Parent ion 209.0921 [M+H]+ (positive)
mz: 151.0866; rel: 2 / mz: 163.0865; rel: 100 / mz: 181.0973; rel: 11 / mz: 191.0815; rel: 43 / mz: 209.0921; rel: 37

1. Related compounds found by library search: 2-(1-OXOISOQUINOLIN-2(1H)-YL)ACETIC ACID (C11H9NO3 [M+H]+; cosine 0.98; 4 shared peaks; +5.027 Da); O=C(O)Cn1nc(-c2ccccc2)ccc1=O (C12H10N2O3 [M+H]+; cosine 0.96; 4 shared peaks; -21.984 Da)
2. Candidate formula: C10H12N2O3
3. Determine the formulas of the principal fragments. 191.0815 C10H11N2O2+; 181.0973 C9H13N2O2+; 163.0865 C9H11N2O+
4. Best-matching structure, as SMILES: O=C(O)Cn1ncc2c(c1=O)CCCC2
5. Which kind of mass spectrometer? Orbitrap ID-X
6. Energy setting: NCE 20%
